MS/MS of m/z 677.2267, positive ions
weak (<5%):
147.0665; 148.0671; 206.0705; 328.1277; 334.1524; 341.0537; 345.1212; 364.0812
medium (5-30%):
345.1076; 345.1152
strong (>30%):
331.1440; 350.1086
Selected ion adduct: [2M+Na]+. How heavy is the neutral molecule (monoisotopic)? 327.1183. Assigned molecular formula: C18H15F2N3O. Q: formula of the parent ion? C36H30F4N6NaO2+. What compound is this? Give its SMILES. CC(NC(=O)c1c[nH]nc1-c1ccccc1F)c1cccc(F)c1. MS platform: Bruker timsTOF Pro 2. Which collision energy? stepped 20/40/60 eV. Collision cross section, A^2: 244.2.
